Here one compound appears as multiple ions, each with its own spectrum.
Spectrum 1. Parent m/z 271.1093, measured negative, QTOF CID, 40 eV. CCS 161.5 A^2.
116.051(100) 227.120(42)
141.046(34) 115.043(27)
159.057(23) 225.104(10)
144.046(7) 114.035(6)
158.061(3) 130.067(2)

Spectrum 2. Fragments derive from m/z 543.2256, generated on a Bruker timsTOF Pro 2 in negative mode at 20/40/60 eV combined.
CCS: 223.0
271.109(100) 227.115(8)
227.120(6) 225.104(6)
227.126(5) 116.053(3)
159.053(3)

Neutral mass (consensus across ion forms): 272.1166 from 271.1093 as [M-H]-, 272.1164 from 543.2256 as [2M-H]-
{"formula": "C15H16N2O3", "fragments": "from the [M-H]- precursor, 227.120 C14H15N2O-; 159.057 C9H7N2O-; 141.046 C9H5N2-; 116.051 C8H6N-; 115.043 C8H5N-", "name": "1-(1H-indole-7-carbonyl)piperidine-4-carboxylic acid", "smiles": "O=C(O)C1CCN(C(=O)c2cccc3cc[nH]c23)CC1"}
